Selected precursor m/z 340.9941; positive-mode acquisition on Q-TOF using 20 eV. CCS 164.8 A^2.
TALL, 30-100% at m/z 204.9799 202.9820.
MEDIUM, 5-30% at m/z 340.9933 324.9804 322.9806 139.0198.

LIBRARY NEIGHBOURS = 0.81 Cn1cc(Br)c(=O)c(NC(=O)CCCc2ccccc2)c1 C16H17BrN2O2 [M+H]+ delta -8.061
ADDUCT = [M+H]+
FORMULA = C13H10BrFN2O3
FRAGMENTS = 322.9806 C13H9BrFN2O2+; 139.0198 C7H4FO2+
RDBE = 9
SMILES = Cn1cc(Br)c(=O)c(NC(=O)c2ccc(O)cc2F)c1
